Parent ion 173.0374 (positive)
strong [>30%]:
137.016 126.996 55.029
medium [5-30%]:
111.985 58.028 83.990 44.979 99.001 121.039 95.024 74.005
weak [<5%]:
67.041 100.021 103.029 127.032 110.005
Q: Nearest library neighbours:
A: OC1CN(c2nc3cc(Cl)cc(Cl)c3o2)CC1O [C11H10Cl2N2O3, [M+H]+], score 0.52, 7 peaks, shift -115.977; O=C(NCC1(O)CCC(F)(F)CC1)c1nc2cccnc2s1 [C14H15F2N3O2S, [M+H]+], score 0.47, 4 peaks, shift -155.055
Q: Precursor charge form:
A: [M+H]+
Q: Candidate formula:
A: C6H8N2O2S
Q: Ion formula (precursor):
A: C6H9N2O2S+
Q: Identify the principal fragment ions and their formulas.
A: 137.016 C6H5N2S+, 126.996 C4H3N2OS+, 111.985 C4H2NOS+, 99.001 C3H3N2S+, 83.990 C3H2NS+
Q: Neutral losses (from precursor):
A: H4O2 (two waters) to 137.016
Q: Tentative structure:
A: CCNc1scnc1C(=O)O
Q: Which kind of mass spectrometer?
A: Orbitrap ID-X
Q: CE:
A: 60% (normalized)
